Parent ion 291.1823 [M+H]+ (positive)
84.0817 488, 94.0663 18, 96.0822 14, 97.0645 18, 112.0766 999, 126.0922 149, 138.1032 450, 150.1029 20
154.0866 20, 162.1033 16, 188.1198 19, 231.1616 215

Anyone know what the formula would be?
C15H22N4O2
Give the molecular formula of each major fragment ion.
231.1616 C13H19N4+, 138.1032 C7H12N3+, 126.0922 C7H12NO+, 112.0766 C6H10NO+, 84.0817 C5H10N+
Characteristic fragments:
84.0817 = tetrahydropyridinium (piperidine type)
Q: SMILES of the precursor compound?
CC(=O)N1CCCC(C(=O)Nc2cc(C3CC3)n(C)n2)C1
Instrument:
Bruker timsTOF Pro 2
CE:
40 eV
CCS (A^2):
170.3
